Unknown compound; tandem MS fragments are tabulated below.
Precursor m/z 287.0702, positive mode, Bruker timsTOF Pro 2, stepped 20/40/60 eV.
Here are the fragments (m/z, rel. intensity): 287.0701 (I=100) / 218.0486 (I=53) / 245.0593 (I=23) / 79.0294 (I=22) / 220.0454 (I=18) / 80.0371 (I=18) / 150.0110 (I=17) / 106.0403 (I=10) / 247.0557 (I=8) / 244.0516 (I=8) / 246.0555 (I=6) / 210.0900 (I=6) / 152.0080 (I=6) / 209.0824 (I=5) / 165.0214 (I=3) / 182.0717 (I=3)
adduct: [M+H]+
fragments: 245.0593 C12H10ClN4+, 209.0824 C12H9N4+
formula: C14H11ClN4O
groups: amide, benzene ring, imidazole, pyrimidine, aryl chloride
smiles: CC(=O)Nc1c(-c2ccc(Cl)cc2)nc2ncccn12
